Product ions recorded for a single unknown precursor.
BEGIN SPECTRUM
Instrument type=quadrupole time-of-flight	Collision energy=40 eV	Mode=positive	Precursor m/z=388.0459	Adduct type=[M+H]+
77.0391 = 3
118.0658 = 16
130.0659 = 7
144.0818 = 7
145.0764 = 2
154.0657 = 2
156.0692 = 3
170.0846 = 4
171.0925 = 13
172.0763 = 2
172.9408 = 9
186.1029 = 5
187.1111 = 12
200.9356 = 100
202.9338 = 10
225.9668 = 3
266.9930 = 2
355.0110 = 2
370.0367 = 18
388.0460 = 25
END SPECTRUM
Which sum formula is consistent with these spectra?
C18H15BrFN3O
What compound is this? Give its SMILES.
n1(-c2ccccc2)nc(C)c(NC(=O)c2ccc(Br)c(F)c2)c1C
